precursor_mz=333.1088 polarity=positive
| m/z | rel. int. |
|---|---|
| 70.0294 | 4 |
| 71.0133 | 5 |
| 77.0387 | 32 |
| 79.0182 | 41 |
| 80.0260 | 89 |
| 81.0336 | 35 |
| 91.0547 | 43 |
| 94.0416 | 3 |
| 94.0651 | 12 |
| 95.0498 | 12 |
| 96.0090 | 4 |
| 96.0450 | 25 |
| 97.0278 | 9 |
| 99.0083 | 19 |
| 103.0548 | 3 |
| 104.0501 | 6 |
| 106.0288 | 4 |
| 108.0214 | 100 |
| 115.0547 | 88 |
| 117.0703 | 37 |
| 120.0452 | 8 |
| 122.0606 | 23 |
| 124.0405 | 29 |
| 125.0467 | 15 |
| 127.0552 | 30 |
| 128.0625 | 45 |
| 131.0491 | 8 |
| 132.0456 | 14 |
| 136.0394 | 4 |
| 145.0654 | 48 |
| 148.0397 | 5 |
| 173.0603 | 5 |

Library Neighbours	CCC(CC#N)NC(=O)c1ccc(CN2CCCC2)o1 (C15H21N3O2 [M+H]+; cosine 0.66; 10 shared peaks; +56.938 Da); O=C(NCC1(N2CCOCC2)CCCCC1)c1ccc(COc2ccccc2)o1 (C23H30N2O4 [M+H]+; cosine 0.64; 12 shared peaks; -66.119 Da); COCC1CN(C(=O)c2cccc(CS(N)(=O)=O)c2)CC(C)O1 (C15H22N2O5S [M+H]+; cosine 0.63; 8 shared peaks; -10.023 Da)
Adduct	[M+H]+
Formula	C16H16N2O6
Smiles	NC(=O)CC(NC(=O)c1ccc(COc2ccccc2)o1)C(=O)O
Instrument	Bruker timsTOF Pro 2
Collision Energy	60 eV
Ccs	179.9
